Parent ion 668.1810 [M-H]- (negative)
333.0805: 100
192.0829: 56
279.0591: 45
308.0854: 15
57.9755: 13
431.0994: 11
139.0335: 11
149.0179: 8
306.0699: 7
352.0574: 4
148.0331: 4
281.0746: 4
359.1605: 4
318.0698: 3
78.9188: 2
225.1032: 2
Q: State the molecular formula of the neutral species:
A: C35H32FN5O4S2
Q: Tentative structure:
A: Fc1cc(C#CCN(C)C)ccc1OCCCc1sc(N2CCc3cccc(C(=O)Nc4nc5ccccc5s4)c3C2)nc1C(=O)O
Q: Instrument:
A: Orbitrap ID-X
Q: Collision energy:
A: 30% (normalized)
